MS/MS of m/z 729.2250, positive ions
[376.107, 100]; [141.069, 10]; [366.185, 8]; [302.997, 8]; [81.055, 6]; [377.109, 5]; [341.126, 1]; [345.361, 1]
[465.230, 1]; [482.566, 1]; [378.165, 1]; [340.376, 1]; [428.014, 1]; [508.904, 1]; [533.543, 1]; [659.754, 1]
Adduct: [2M+Na]+
Neutral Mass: 353.1176
Formula: C19H16FN3O3
Precursor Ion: C38H32F2N6NaO6+
Smiles: CC1Oc2ccccc2N(CC(=O)NCc2cc(C#N)ccc2F)C1=O
Name: N-[(5-cyano-2-fluorophenyl)methyl]-2-(2-methyl-3-oxo-3,4-dihydro-2H-1,4-benzoxazin-4-yl)acetamide
Instrument: Bruker timsTOF Pro 2
Collision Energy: 60 eV
Ccs: 250.7
